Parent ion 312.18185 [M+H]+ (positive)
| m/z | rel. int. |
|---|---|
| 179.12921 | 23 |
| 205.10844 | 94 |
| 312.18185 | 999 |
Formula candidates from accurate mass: C17H21N5O (-0.1 ppm), C13H26FNO6 (+0.5 ppm), C9H23ClFN9 (-1.0 ppm); 10 CHNOPSFCl formulas within 5 ppm
What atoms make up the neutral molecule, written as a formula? C17H21N5O
Fragment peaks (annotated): 205.10844 C10H13N4O+
Please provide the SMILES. Cc1cccc(NC(=O)Nc2cc(N3CCCCC3)ncn2)c1
Instrument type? Orbitrap ID-X
Which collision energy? 15% (normalized)
